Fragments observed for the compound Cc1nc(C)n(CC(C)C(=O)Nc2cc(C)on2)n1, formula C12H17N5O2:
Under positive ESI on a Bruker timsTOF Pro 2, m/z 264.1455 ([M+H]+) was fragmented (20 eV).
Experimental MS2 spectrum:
>30%: 166.098 [C8H12N3O+], 167.082 [C8H11N2O2+], 264.146 [C12H18N5O2+] | 5-30%: 69.033 [C4H5O+], 98.072 [C4H8N3+] | <5%: 111.055 [C5H7N2O+], 124.076, 125.035 [C5H5N2O2+], 149.071 [C8H9N2O+]
CCS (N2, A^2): 159.1
